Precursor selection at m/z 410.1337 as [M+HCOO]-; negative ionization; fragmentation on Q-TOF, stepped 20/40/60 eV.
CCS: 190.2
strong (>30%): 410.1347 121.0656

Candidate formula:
C18H18F3N3O2
Can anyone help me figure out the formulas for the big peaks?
121.0656 C8H9O-
What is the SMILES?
Cc1cc(C)cc(OCC(O)Cn2nc(C(F)(F)F)c3cnccc32)c1
